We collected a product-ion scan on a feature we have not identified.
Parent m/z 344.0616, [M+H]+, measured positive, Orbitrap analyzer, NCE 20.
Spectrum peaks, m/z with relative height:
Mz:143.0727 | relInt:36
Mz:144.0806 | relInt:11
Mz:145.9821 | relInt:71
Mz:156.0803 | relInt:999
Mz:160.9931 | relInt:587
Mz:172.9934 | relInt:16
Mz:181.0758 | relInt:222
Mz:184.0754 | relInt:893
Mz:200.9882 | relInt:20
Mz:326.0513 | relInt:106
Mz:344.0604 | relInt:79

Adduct [M+H]+ -> M = 344.0616 - 1.0073 = 343.0543 Da
Of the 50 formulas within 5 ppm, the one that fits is C17H14ClN3OS (-0.8 ppm, RDBE 12).
Taking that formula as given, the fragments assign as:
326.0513 C17H13ClN3S+, loss of water (H2O)
184.0754 C12H10NO+, loss of C5H5ClN2S
181.0758 C12H9N2+, loss of C5H6ClNOS
160.9931 C5H6ClN2S+, loss of C12H9NO
156.0803 C11H10N+, loss of C6H5ClN2OS
145.9821 C5H5ClNS+, loss of C12H10N2O
143.0727 C10H9N+, loss of C7H6ClN2OS
Cleavage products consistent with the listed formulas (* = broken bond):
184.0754 *C(=O)CNc1cccc2ccccc12
160.9931 *NN=Cc1ccc(Cl)s1
156.0803 *CNc1cccc2ccccc12
145.9821 *N=Cc1ccc(Cl)s1
With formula C17H14ClN3OS, the structure that explains the spectrum is O=C(CNc1cccc2ccccc12)NN=Cc1ccc(Cl)s1.
